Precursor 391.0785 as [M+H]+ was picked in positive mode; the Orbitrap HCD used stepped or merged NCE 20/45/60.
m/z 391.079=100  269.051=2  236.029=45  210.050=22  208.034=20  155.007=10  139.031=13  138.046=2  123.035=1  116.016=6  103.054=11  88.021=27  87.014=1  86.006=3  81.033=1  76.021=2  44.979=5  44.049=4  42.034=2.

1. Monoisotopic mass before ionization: 390.0717
2. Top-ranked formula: C18H16ClFN4OS
3. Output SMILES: Cc1nc(Nc2ccc(F)cn2)sc1C(=O)NCCc1ccc(Cl)cc1
